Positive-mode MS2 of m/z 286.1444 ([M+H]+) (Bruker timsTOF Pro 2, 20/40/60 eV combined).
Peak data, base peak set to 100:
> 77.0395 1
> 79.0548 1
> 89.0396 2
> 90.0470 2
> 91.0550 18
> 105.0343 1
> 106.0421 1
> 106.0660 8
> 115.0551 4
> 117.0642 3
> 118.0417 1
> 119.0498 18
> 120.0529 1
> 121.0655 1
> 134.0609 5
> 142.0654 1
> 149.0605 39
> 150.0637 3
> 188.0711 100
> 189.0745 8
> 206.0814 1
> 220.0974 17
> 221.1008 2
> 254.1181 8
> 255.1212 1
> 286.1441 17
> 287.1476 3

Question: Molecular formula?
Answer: C17H19NO3
Question: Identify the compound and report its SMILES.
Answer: COC(=O)c1cccc(CNC(=O)C2CC3C=CC2C3)c1
